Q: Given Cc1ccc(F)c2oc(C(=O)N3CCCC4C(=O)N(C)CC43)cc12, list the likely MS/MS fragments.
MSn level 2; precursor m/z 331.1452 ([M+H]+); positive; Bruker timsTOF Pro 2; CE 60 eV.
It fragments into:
75.023/58[C6H3+] 101.039/279 121.046/999[C8H6F+] 149.042/23 177.035/427[C10H6FO2+]
CCS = 180.1
